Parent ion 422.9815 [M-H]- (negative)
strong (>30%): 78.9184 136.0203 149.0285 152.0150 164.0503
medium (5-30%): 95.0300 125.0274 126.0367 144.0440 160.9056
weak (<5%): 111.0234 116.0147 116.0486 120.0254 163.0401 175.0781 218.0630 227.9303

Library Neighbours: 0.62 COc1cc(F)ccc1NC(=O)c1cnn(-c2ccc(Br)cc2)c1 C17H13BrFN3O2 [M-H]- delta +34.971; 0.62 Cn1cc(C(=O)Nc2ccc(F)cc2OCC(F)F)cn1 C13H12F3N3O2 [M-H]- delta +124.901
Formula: C17H14BrFN2O3S
Fragments: 160.9056 C4H2BrS-, 152.0150 C7H3FNO2-, 144.0440 C9H6NO-, 136.0203 C7H3FNO-, 126.0367 C6H5FNO-, 120.0254 C7H3FN-, 95.0300 C6H4F-, 78.9184 Br-
Diagnostic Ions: 78.9184 = bromide
Smiles: C#CCOc1cc(F)ccc1NC(=O)C(C)NC(=O)c1ccc(Br)s1
Name: 2-[(5-bromothiophen-2-yl)formamido]-N-[4-fluoro-2-(prop-2-yn-1-yloxy)phenyl]propanamide
Instrument: Bruker timsTOF Pro 2
Collision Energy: 40 eV
Ccs: 197.0
